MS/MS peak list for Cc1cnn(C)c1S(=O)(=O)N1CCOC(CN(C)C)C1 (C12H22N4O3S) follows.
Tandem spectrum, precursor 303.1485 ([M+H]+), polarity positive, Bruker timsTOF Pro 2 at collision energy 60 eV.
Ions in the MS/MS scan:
strong (>30%): 95.0611 [C5H7N2+] 111.0556 97.0764 [C5H9N2+] 83.0612 [C4H7N2+]
medium (5-30%): 100.0760 [C5H10NO+] 98.0593 [C5H8NO+] 68.0506 [C4H6N+] 84.0810 [C5H10N+]
Ion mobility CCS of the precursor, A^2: 163.4
